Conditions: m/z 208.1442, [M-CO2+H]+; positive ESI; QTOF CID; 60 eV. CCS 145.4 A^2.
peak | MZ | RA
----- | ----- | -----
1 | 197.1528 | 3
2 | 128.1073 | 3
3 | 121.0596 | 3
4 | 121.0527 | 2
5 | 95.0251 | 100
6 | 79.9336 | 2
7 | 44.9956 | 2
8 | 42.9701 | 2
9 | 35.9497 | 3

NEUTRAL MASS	251.1270
CANDIDATE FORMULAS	C12H17N3O3 (-1.0 ppm), C10H22NO4P (-7.5 ppm), C10H16F3N3O (+8.8 ppm), C8H13N9O (+9.7 ppm); 9 CHNOPSFCl formulas within 10 ppm
FORMULA	C12H17N3O3
FRAGMENTS	95.0251 C4H3N2O+
SMILES	CC(NC(=O)c1ccn(C2CCCC2)n1)C(=O)O
